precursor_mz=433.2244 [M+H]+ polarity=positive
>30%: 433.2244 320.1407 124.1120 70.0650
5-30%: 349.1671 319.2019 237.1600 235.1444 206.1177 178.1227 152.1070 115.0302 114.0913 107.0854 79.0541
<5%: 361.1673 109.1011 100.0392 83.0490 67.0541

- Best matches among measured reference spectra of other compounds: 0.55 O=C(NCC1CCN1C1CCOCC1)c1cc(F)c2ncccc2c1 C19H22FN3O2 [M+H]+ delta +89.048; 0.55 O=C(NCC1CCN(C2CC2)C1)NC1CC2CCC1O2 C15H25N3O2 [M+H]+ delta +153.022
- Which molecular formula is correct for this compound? C22H29FN4O4
- Formula, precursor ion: C22H30FN4O4+
- What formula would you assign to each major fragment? 320.1407 C16H19FN3O3+; 319.2019 C18H27N2O3+; 124.1120 C8H14N+; 114.0913 C6H12NO+; 70.0650 C4H8N+
- Is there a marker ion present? 70.0650 = pyrrolinium (proline/pyrrolidine immonium)
- Please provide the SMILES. O(CC12CCCC1CN(C(=O)C1CC(=O)N(C3CCOCC3)C1)C2)c1ncc(F)cn1
- Instrument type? Orbitrap ID-X, MSn scans merged into one pseudo-MS2
- Energy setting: stepped or merged NCE 20/30/40/60
